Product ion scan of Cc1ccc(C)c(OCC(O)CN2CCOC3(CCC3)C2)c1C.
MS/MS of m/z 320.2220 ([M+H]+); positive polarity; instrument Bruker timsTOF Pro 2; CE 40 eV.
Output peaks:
+++ >30%: [126.092 [C7H12NO+] / 140.108 [C8H14NO+] / 292.192 [C17H26NO3+]]
++ 5-30%: [82.066 [C5H8N+] / 96.081 [C6H10N+] / 98.061 [C5H8NO+] / 100.076 [C5H10NO+] / 110.097 [C7H12N+] / 112.077 [C6H10NO+] / 114.092 [C6H12NO+] / 119.086 [C9H11+] / 128.108 [C7H14NO+] / 130.087 [C6H12NO2+] / 149.097 [C10H13O+] / 154.124 [C9H16NO+] / 156.103 [C8H14NO2+] / 168.140 [C10H18NO+] / 175.113 [C12H15O+] / 184.134 [C10H18NO2+] / 320.223 [C19H30NO3+]]
Ion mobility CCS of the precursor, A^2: 175.1
